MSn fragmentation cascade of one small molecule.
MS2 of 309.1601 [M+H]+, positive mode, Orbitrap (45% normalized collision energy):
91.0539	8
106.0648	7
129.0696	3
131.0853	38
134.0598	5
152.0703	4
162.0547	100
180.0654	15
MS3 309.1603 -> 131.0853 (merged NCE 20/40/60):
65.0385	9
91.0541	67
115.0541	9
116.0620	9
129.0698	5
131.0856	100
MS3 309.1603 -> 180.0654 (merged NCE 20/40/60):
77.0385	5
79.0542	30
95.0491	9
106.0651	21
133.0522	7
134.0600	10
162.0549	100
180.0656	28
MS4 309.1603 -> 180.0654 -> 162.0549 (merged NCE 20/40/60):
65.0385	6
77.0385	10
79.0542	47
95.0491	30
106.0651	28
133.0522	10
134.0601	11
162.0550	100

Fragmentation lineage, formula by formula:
C19H21N2O2+ -(C9H10N2O2)-> C10H11+
1. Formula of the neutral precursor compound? C19H20N2O2
2. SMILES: c12c(cccc1C(=O)N1CCC(c3ccccc3)C1)NCCO2
